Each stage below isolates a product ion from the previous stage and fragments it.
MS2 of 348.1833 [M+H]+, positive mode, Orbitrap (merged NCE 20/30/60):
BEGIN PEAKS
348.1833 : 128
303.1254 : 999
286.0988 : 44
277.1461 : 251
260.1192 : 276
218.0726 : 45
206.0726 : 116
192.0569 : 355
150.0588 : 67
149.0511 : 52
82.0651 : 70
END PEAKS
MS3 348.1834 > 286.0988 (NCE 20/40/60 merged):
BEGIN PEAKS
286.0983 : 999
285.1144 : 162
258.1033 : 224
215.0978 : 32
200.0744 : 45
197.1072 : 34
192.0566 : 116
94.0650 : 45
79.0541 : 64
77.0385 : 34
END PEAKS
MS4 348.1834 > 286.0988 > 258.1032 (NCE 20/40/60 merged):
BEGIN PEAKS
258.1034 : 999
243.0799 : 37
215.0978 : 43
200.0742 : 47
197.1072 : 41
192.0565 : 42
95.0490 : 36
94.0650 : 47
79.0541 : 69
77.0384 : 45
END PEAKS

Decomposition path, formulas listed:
C17H23FN5O2+ -(C2H10N2)-> C15H13FN3O2+ -(CO)-> C14H13FN3O+
formula: C17H22FN5O2
smiles: CCNC(=O)N1CCC(Cc2n[nH]c(=O)n2-c2ccccc2F)CC1
